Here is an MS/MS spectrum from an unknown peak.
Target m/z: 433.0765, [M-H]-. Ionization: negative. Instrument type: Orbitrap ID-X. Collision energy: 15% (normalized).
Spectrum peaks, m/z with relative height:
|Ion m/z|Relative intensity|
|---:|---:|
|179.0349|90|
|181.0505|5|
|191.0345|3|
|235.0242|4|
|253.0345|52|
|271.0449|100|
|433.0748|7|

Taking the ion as [M-H]-, the neutral mass is 433.0765 + 1.0073 = 434.0838 Da.
Entry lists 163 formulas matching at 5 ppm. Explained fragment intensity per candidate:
C19H13F3N4O5 -0.1 ppm, 100%
C14H19N4O10P -0.2 ppm, 100%
C17H10N10O5 +0.5 ppm, 100%
C21H19FO7S +0.5 ppm, 100%
C20H18O11 -2.6 ppm, 100%
Fragment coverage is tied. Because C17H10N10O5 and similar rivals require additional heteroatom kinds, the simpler C20H18O11 is chosen (-2.6 ppm; RDBE 12).
The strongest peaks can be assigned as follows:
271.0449 C11H11O8-, loss of a caffeoyl unit (C9H6O3)
253.0345 C11H9O7-, loss of C9H8O4
235.0242 C11H7O6-, loss of C9H10O5
181.0505 C9H9O4-, loss of C11H8O7
179.0349 C9H7O4-, loss of C11H10O7; caffeate
Q: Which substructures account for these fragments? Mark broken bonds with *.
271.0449 *OC(C(=O)O)C(O)(Cc1ccc(O)c(O)c1)C(=O)O
253.0345 *C(C(=O)O)C(O)(Cc1ccc(O)c(O)c1)C(=O)O
235.0242 *C(OC(=O)C=Cc1ccc(O)c(O)c1)C(=O)O
181.0505 *OC(=O)C=Cc1ccc(O)c(O)c1
Best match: Fukinolic acid (C20H18O11), SMILES c1(O)cc(C=CC(=O)OC(C(=O)O)C(O)(Cc2ccc(O)c(O)c2)C(=O)O)ccc1O
What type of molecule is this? Phenylpropanoids and polyketides > Cinnamic acids and derivatives > Hydroxycinnamic acids and derivatives
Most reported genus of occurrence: Actaea
